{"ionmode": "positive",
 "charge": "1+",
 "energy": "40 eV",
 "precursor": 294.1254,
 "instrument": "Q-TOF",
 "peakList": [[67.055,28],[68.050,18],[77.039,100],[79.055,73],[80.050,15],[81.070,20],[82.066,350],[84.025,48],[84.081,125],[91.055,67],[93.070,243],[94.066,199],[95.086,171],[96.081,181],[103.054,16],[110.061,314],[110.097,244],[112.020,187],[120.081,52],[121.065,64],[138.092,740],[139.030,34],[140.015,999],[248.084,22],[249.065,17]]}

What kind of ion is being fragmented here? [M+H]+. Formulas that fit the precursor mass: C15H20NO3P (+0.1 ppm), C14H16FN3O3 (+1.9 ppm), C10H15N9S (+3.4 ppm), C8H18F3N3O5 (-5.9 ppm), C12H16ClN7 (+8.7 ppm); 27 CHNOPSFCl formulas within 10 ppm. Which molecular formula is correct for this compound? C14H16FN3O3. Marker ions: 84.081 = tetrahydropyridinium (piperidine type). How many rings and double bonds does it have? 8. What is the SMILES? Oc1ncc(F)cc1C(=O)NC1CCC(=O)NC12CCC2. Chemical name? 5-fluoro-2-hydroxy-N-{6-oxo-5-azaspiro[3.5]nonan-9-yl}pyridine-3-carboxamide.
